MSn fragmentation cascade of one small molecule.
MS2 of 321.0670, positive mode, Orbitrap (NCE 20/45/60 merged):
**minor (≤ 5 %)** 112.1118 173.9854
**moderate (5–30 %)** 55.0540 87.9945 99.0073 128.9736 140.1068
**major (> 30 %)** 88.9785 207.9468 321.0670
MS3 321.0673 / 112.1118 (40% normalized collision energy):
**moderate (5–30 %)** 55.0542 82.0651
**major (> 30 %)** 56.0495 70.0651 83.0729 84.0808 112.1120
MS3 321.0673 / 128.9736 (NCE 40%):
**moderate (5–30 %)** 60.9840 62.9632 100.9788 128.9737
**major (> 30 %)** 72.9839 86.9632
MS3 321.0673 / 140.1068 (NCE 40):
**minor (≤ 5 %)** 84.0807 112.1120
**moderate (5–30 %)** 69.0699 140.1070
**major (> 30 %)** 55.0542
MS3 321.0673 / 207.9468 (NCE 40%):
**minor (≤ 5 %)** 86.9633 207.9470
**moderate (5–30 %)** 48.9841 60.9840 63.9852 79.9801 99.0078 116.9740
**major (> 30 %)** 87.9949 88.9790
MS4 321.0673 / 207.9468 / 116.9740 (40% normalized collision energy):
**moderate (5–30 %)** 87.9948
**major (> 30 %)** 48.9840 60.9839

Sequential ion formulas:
C12H18ClN2O4S+, minus C5H4ClNO4S gives C7H14N+
C12H18ClN2O4S+, minus C7H16N2O2S gives C5H2ClO2+
C12H18ClN2O4S+, minus C4H4ClNO3S gives C8H14NO+
C12H18ClN2O4S+, minus C7H15N gives C5H3ClNO4S+
1. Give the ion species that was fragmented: [M+H]+
2. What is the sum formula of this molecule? C12H17ClN2O4S
3. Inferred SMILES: CCC1CCCN(C(=O)c2cc(S(N)(=O)=O)oc2Cl)C1
